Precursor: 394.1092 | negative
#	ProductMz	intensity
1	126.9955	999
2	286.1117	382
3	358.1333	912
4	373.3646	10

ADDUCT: [M+Cl]-
NEUTRAL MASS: 359.1401
FORMULA: C19H22ClN3O2
PRECURSOR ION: C19H22Cl2N3O2-
NEUTRAL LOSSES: ClH (hydrogen chloride) to 358.1333
GROUPS: amide, benzene ring, pyridine, piperidine, aryl chloride
SMILES: CC(Oc1ccccc1Cl)C(=O)Nc1ccc(N2CCCCC2)nc1
INSTRUMENT: Bruker timsTOF Pro 2
COLLISION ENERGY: 20/40/60 eV combined
CCS: 205.1
